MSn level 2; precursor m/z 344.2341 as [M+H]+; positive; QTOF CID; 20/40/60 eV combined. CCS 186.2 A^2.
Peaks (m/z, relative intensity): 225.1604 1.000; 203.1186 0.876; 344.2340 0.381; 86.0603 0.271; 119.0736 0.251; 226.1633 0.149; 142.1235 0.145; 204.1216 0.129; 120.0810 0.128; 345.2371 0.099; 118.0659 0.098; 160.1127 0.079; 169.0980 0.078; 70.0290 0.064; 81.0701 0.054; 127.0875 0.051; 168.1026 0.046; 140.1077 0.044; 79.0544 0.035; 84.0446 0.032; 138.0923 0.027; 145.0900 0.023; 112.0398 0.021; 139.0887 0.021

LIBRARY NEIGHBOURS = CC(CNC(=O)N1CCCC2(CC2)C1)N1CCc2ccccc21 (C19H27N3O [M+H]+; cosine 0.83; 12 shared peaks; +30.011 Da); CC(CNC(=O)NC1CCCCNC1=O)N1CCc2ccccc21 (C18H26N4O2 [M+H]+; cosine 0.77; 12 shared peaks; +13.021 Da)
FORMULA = C20H29N3O2
PRECURSOR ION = C20H30N3O2+
SMILES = CC(CNC(=O)N1CCOCC1CC1CC1)N1CCc2ccccc21
NAME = 3-(cyclopropylmethyl)-N-[2-(2,3-dihydro-1H-indol-1-yl)propyl]morpholine-4-carboxamide
